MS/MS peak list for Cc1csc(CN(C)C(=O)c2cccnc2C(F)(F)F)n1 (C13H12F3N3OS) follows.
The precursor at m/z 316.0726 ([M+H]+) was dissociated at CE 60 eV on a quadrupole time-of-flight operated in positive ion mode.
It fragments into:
ions <- data.frame(mz = c(70.996, 72.003, 76.019, 85.011, 96.025, 112.022, 146.021, 174.017),
  intensity = c(27, 50, 7, 11, 64, 58, 100, 8),
  label = c(NA, NA, "C5H2N+", NA, NA, "C5H6NS+", "C6H3F3N+", "C7H3F3NO+"))
